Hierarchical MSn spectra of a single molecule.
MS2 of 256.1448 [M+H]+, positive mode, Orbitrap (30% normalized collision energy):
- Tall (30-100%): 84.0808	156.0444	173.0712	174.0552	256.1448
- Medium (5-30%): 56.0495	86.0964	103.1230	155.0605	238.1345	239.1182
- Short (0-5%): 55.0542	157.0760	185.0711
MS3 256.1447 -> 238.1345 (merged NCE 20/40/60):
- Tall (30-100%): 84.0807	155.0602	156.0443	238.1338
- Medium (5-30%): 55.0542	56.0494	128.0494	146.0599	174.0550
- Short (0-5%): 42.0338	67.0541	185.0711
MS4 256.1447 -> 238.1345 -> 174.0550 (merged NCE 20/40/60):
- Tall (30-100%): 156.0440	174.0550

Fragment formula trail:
C15H18N3O+ -(H2O)-> C15H16N3+
Question: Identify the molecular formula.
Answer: C15H17N3O
Question: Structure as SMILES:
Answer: O=C(NC1CCNCC1)c1cccc2cccnc12
